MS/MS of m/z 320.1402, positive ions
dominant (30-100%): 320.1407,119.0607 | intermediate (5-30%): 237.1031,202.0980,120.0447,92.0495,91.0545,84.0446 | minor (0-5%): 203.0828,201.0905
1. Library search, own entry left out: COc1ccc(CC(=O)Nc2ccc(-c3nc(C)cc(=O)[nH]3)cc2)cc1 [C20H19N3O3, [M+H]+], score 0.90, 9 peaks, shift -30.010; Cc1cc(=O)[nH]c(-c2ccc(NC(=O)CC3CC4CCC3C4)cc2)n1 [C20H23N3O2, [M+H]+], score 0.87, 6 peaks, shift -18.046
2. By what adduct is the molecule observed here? [M+H]+
3. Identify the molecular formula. C19H17N3O2
4. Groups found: amide; benzene ring; pyrimidine
5. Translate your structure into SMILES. Cc1cc(=O)[nH]c(-c2ccc(NC(=O)Cc3ccccc3)cc2)n1
6. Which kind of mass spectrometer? Bruker timsTOF Pro 2
7. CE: stepped 20/40/60 eV
8. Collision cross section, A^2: 185.3
